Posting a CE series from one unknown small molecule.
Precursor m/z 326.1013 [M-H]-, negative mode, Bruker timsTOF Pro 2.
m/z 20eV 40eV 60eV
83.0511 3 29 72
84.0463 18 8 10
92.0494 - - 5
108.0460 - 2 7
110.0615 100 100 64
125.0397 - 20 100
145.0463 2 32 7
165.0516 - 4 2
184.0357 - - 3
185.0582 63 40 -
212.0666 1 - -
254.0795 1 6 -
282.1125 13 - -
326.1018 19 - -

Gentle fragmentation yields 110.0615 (C6H8NO-) as the main ion, while stronger fragmentation makes 125.0397 (C10H5-) the main ion.
Which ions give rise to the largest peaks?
282.1125 C15H15F3NO-, 185.0582 C10H8F3-, 145.0463 C10H6F-, 125.0397 C10H5-, 110.0615 C6H8NO-, 84.0463 C4H6NO-, 83.0511 C5H7O-
What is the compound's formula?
C16H16F3NO3
Inferred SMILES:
C1C(c2cccc(C(F)(F)F)c2)CCN1C(=O)C1(C(=O)O)CC1
